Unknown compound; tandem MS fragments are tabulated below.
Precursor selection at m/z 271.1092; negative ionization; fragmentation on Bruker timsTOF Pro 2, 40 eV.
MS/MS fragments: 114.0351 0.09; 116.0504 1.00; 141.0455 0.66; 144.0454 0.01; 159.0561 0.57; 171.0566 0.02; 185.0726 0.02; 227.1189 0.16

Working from [M-H]-: M = 271.1092 + 1.0073 = 272.1165 Da.
Candidate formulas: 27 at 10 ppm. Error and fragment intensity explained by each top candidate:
C7H18ClFN6O2 +0.4 ppm, 70%
C15H16N2O3 +1.4 ppm, 100%
C9H17N6O2P +5.2 ppm, 74%
C8H13FN8O2 +7.1 ppm, 100%
C13H13FN6 -7.7 ppm, 94%
Fragment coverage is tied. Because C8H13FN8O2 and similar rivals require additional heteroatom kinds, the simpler C15H16N2O3 is chosen (+1.4 ppm; RDBE 9).
Working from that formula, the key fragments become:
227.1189 C14H15N2O-, loss of carbon dioxide (CO2)
159.0561 C9H7N2O-, loss of C6H8O2
141.0455 C9H5N2-, loss of C6H10O3
116.0504 C8H6N-, loss of C7H9NO3
114.0351 C8H4N-, loss of C7H11NO3
For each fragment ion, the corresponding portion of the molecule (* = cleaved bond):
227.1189 *CC1CCCN1C(=O)c1cccc2cc[nH]c12
159.0561 *N(*)C(=O)c1cccc2cc[nH]c12
116.0504 *c1cccc2cc[nH]c12
114.0351 *c1cccc2cc[nH]c12
The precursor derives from 2-[1-(1H-indole-7-carbonyl)pyrrolidin-2-yl]acetic acid (C15H16N2O3), SMILES O=C(O)CC1CCCN1C(=O)c1cccc2cc[nH]c12.
